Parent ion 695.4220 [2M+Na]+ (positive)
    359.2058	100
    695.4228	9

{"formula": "C17H28N4O3", "fragments": "359.2058 C17H28N4NaO3+", "instrument": "Bruker timsTOF Pro 2", "collision_energy": "20 eV", "ccs": "286.9"}
